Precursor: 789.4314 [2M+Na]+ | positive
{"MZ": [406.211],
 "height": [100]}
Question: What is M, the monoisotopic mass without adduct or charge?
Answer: 383.2209
Question: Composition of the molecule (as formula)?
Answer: C22H29N3O3
Question: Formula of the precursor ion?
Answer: C44H58N6NaO6+
Question: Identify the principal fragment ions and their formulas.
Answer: 406.211 C22H29N3NaO3+
Question: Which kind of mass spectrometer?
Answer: Bruker timsTOF Pro 2
Question: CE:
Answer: 60 eV
Question: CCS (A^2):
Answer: 285.7
